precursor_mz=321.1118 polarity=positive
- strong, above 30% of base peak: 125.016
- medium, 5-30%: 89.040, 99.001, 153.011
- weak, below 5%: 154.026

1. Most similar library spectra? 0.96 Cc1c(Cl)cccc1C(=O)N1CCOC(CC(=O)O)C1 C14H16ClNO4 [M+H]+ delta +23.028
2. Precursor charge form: [M+H]+
3. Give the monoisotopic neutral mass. 320.1040
4. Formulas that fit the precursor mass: C15H17ClN4O2 (+1.6 ppm), C15H16F4O3 (+3.0 ppm), C8H19F3N6S2 (-6.1 ppm), C18H15F3O2 (+6.6 ppm), C12H20F4O3S (-7.5 ppm); 69 CHNOPSFCl formulas within 10 ppm
5. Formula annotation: C15H17ClN4O2
6. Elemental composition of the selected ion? C15H18ClN4O2+
7. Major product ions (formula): 153.011 C8H6ClO+; 125.016 C7H6Cl+; 89.040 C7H5+
8. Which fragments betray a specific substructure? 125.016 = chlorobenzyl
9. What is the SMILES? c1(Cl)cc(C)ccc1C(=O)N1CCC(n2cn[nH]c2=O)CC1
10. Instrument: Bruker timsTOF Pro 2
11. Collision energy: 60 eV
12. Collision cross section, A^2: 171.2
